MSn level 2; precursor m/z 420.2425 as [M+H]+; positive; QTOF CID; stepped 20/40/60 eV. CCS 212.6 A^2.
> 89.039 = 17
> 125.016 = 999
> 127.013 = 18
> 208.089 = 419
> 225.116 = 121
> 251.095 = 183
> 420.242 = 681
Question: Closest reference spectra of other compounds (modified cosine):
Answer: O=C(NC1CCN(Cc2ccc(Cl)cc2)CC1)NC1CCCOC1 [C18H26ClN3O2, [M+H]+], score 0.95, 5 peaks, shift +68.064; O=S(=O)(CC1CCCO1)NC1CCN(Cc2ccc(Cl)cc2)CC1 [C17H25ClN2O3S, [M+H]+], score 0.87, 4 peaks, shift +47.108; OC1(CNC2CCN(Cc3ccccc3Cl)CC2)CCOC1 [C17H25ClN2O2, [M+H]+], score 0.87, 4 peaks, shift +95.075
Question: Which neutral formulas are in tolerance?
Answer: C17H36ClF2N3O4 (-2.4 ppm), C23H34ClN3O2 (+3.0 ppm), C17H35F2NO8 (+5.1 ppm); 71 CHNOPSFCl formulas within 10 ppm
Question: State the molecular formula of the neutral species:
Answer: C23H34ClN3O2
Question: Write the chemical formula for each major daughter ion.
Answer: 251.095 C13H16ClN2O+, 208.089 C12H15ClN+, 125.016 C7H6Cl+
Question: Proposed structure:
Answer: O=C(NC1CCN(Cc2ccc(Cl)cc2)CC1)NC1CCC2(CCOCC2)CC1
